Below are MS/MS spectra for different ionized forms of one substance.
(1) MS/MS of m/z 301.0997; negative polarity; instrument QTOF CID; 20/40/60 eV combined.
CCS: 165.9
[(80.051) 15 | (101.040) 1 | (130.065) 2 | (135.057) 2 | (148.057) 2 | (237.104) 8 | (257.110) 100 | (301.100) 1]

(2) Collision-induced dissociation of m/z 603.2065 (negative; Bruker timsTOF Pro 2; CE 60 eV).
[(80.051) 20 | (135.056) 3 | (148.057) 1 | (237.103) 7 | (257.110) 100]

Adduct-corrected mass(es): 302.1070 from 301.0997 as [M-H]-, 302.1069 from 603.2065 as [2M-H]-.
- From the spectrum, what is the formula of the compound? C16H15FN2O3
- Assign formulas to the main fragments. from the [M-H]- precursor, 257.110 C15H14FN2O-, 237.104 C15H13N2O-
- Report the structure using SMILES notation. Cc1[nH]ccc1C(=O)N1CCc2cc(F)c(C(=O)O)cc2C1
